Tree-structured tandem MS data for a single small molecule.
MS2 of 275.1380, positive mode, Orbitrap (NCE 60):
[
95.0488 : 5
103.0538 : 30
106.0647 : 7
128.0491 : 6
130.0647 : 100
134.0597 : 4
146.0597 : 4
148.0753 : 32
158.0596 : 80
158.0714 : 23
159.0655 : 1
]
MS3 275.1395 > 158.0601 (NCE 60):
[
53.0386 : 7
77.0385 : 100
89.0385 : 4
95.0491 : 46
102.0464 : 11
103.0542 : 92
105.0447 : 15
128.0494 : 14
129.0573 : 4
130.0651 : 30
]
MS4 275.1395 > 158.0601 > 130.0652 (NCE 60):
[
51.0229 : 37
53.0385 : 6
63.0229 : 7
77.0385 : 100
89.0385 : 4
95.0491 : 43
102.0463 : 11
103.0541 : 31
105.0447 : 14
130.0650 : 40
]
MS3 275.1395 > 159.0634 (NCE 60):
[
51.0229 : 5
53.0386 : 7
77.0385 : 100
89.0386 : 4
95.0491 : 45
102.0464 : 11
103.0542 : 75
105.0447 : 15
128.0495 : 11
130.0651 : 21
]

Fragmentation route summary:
C15H19N2O3+ -(C5H11NO2)-> C10H8NO+ -(CO)-> C9H8N+
Q: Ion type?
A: [M+H]+
Q: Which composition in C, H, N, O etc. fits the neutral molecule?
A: C15H18N2O3
Q: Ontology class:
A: Organic acids and derivatives > Carboxylic acids and derivatives
Q: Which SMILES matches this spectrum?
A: CC(C)C(NC(=O)c1ccc2ccn(C)c2c1)C(=O)O
